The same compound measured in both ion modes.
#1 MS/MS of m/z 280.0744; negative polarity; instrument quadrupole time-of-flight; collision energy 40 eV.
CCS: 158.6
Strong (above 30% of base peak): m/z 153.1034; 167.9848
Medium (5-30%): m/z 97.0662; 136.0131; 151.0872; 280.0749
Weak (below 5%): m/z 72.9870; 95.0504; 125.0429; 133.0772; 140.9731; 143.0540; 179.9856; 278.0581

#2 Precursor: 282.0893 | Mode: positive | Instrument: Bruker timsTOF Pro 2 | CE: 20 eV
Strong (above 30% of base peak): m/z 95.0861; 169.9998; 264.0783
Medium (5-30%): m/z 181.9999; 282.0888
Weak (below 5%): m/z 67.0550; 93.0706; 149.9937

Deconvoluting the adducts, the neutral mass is 281.0817 from 280.0744 as [M-H]-; 281.0820 from 282.0893 as [M+H]+.
Formula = C10H14F3N3OS
Fragments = from the [M+H]+ precursor, 264.0783 C10H13F3N3S+, 181.9999 C4H3F3N3S+, 169.9998 C3H3F3N3S+, 95.0861 C7H11+
Smiles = OC1CCCCC1CNc1nc(C(F)(F)F)ns1
Name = 2-({[3-(trifluoromethyl)-1,2,4-thiadiazol-5-yl]amino}methyl)cyclohexan-1-ol
